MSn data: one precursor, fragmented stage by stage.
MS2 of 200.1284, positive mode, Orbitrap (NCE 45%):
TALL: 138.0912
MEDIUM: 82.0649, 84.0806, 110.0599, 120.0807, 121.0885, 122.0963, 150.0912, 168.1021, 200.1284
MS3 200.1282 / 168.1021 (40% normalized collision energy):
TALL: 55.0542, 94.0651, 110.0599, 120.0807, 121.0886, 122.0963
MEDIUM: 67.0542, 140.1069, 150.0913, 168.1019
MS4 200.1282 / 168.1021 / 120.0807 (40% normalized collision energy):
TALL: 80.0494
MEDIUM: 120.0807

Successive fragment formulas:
C10H18NO3+, minus CH4O gives C9H14NO2+, minus CH4O2 gives C8H10N+
adduct: [M+H]+
formula: C10H17NO3
smiles: C1(CO)(COC)C(=O)C2CCN1CC2
